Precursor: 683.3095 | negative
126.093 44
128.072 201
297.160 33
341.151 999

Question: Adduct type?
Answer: [2M-H]-
Question: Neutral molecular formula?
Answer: C19H22N2O4
Question: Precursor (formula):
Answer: C38H43N4O8-
Question: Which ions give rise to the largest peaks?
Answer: 341.151 C19H21N2O4-, 128.072 C6H10NO2-, 126.093 C7H12NO-
Question: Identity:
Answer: 1-[4-(5-phenyl-1,3-oxazol-2-yl)butanoyl]piperidine-3-carboxylic acid
Question: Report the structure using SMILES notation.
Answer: O=C(O)C1CCCN(C(=O)CCCc2ncc(-c3ccccc3)o2)C1
Question: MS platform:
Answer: Bruker timsTOF Pro 2
Question: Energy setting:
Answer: stepped 20/40/60 eV
Question: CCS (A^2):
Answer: 253.4
